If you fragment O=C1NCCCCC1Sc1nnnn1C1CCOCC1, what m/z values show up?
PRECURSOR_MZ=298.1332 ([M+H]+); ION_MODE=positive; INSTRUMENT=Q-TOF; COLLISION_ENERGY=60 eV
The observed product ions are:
BIG PEAKS (over 30%): 82.0657 [C5H8N+] 84.0815 [C5H10N+] 98.0608 [C5H8NO+] 116.0534 [C5H10NS+]
MID-SIZE PEAKS (5 to 30%): 73.0107 [C3H5S+] 83.0736 [C5H9N+] 84.0445 [C4H6NO+] 85.0112 [C4H5S+] 85.0654 [C5H9O+] 87.0273 [C4H7S+] 94.0657 [C6H8N+] 96.0818 [C6H10N+] 99.0272 [C5H7S+] 103.0072 [CH3N4S+] 112.0764 [C6H10NO+] 144.0482 [C6H10NOS+]
SMALL PEAKS (up to 5%): 68.0510 [C4H6N+] 70.0668 [C4H8N+] 80.0508 [C5H6N+] 97.0893
